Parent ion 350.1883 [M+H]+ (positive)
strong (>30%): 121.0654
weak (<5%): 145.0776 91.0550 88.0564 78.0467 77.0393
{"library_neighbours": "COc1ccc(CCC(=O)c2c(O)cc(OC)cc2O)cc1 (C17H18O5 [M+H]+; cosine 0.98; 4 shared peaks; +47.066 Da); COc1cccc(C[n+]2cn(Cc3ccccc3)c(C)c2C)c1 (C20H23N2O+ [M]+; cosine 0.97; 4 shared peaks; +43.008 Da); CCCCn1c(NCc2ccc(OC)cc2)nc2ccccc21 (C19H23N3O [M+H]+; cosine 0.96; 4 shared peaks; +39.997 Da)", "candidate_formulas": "C9H26F2N7O3P (+2.1 ppm), C18H24FN3O3 (+2.4 ppm), C12H26F3N3O5 (-4.1 ppm), C15H25F6NO (-8.6 ppm), C16H23F4N3O (+9.4 ppm); 39 CHNOPSFCl formulas within 10 ppm", "formula": "C18H24FN3O3", "fragments": "88.0564 C4H7FN+", "smiles": "COc1ccc(CN(C(=O)CN2CC(F)CC2C(N)=O)C2CC2)cc1", "instrument": "Bruker timsTOF Pro 2", "collision_energy": "40 eV", "ccs": "185.2"}
